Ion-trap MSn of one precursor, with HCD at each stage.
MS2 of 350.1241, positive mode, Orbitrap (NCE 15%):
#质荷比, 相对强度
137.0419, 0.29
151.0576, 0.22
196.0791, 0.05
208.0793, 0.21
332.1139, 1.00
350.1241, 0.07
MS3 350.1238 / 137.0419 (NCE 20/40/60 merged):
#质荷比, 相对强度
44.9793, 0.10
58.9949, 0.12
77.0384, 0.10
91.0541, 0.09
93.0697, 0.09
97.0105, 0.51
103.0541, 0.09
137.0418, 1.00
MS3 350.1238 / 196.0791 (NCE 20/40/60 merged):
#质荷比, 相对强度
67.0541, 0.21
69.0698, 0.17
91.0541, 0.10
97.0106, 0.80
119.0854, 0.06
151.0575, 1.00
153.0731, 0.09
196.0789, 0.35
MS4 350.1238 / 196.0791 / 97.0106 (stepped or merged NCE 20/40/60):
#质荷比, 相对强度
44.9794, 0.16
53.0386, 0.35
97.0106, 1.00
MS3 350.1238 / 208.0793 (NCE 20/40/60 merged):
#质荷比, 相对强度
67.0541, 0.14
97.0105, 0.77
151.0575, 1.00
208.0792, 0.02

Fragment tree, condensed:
C18H24NO2S2+, minus C10H15NO2S gives C8H9S+
C18H24NO2S2+, minus C8H10OS gives C10H14NOS+, minus C5H9NO gives C5H5S+
C18H24NO2S2+, minus C7H10OS gives C11H14NOS+
Precursor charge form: [M+H]+. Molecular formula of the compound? C18H23NO2S2. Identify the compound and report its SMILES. CC(O)(CNC(=O)C1(c2cccs2)CCCC1)Cc1ccsc1.
